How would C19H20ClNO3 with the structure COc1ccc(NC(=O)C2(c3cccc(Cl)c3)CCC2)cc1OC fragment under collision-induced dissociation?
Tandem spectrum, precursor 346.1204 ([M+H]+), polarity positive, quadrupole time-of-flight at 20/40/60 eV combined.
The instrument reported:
+++ [above 30% of base peak]: 130.078 / 137.016 / 138.055 / 153.079 / 165.047 / 346.121
++ [5-30%]: 102.047 / 110.060 / 115.055 / 125.016 / 129.070 / 152.071 / 318.090
CCS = 186.3
